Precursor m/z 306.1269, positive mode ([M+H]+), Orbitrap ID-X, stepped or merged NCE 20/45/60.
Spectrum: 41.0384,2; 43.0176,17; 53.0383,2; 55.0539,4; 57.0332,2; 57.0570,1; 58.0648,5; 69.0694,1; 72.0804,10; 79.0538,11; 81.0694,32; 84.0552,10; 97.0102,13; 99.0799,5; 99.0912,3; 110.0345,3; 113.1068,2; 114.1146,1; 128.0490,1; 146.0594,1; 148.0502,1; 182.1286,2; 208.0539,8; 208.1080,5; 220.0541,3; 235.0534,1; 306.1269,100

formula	C15H19N3O2S
smiles	C(C1CCCCO1)n1cc(NC(=O)Cc2ccsc2)cn1
